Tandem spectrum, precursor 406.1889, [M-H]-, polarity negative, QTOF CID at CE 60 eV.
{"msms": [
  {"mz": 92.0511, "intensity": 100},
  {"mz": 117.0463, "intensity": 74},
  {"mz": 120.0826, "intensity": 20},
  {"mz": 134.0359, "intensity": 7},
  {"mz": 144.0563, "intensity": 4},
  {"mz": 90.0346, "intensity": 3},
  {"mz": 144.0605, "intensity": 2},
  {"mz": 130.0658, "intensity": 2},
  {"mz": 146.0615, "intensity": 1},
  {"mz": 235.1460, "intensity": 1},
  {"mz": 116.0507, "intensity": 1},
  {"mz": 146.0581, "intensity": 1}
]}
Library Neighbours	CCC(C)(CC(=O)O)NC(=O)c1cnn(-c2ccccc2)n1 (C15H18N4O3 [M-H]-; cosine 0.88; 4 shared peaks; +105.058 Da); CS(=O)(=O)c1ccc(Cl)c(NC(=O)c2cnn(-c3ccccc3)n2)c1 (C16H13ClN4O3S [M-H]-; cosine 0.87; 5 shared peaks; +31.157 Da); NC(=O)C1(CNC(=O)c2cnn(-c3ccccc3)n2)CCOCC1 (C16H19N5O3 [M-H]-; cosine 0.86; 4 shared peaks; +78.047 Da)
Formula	C22H25N5O3
Precursor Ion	C22H24N5O3-
Fragments	144.0563 C8H6N3-; 120.0826 C8H10N-
Smiles	COCCN(CC(=O)Nc1cccc(C)c1C)C(=O)c1cnn(-c2ccccc2)n1
